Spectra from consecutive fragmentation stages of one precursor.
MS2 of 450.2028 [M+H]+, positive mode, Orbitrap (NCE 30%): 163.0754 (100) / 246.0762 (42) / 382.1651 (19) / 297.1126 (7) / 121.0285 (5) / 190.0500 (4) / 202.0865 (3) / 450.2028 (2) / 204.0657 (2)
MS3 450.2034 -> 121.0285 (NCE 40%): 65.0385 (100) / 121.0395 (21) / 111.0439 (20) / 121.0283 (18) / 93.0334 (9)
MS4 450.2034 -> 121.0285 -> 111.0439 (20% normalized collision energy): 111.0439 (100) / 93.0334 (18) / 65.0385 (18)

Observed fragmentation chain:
C25H28N3O5+ -(C18H23N3O3)-> C7H5O2+
1. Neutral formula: C25H27N3O5
2. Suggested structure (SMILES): CCCOc1ccc(C(O)=C2C(=O)C(=O)N(CCCn3ccnc3)C2c2ccc(C)o2)cc1
